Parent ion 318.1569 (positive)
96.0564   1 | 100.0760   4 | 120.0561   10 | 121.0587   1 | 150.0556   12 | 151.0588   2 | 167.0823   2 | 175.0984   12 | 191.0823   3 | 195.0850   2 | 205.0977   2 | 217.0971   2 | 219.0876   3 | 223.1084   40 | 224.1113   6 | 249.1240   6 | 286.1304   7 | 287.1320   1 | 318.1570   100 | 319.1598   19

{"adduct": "[M+H]+", "formula": "C15H19N5O3", "fragments": "286.1304 C14H16N5O2+, 249.1240 C13H17N2O3+, 223.1084 C11H15N2O3+, 150.0556 C8H8NO2+, 120.0561 C6H6N3+", "smiles": "COC1CC(c2ncn[nH]2)N(C(=O)c2coc(C3CCC3)n2)C1", "name": "5-[(2S,4R)-1-(2-cyclobutyl-1,3-oxazole-4-carbonyl)-4-methoxypyrrolidin-2-yl]-1H-1,2,4-triazole", "instrument": "Bruker timsTOF Pro 2", "collision_energy": "20 eV", "ccs": "175.0"}
